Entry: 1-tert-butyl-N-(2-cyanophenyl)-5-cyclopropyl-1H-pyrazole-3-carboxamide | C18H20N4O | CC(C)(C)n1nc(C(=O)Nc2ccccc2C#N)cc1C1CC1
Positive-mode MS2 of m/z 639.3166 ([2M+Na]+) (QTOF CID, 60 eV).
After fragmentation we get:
Short (below 5%): 157.0369 [C7H6N2NaO+]
Medium (5-30%): 275.0938 [C16H11N4O+]
Tall (above 30% of base peak): 331.1519 [C18H20N4NaO+]
CCS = 259.7
